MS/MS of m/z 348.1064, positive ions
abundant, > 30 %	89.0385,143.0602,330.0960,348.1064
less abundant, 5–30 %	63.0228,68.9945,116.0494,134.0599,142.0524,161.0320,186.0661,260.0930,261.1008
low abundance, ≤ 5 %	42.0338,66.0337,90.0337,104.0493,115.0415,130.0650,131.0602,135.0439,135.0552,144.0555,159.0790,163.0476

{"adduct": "[M+H]+", "neutral_mass": "347.0994", "formula": "C16H12F3N5O", "precursor_ion": "C16H13F3N5O+", "smiles": "c1(NC(=O)c2cc(C(F)(F)F)nc(C)n2)cccc(-c2ccn[nH]2)c1", "instrument": "Orbitrap ID-X, MSn scans merged into one pseudo-MS2", "collision_energy": "NCE 20/40/45/60 merged"}
